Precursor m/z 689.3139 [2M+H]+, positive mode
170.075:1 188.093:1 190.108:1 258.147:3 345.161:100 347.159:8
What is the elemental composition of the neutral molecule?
C15H20N8S
Molecular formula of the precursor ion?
C30H41N16S2+
Fragmentation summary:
345.161 C15H21N8S+
Assigned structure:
CCc1nsc(N2CCCN(c3ccc4nnc(C)n4n3)CC2)n1
Identity:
1-(3-ethyl-1,2,4-thiadiazol-5-yl)-4-{3-methyl-[1,2,4]triazolo[4,3-b]pyridazin-6-yl}-1,4-diazepane
Instrument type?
Bruker timsTOF Pro 2
Which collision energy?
60 eV
Collision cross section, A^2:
253.5
